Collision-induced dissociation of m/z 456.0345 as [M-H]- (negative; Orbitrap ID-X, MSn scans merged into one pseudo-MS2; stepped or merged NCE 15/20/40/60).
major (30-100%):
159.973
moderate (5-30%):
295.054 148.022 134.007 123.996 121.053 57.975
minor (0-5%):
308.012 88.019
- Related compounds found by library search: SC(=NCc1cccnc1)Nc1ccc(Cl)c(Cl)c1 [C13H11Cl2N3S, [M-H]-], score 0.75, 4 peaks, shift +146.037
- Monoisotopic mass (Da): 457.0419
- Possible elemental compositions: C22H17Cl2N3O2S (-0.2 ppm), C17H7F3N9O2P (+1.2 ppm), C10H17Cl2F3N7O4P (+2.0 ppm), C14H14F3N3O9S (+3.3 ppm); 185 CHNOPSFCl formulas within 5 ppm
- MolecularFormula: C22H17Cl2N3O2S
- Canonical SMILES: Cc1cc(OCc2nc3ccccc3s2)ccc1NC(=O)Nc1ccc(Cl)c(Cl)c1
- Compound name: diflapolin
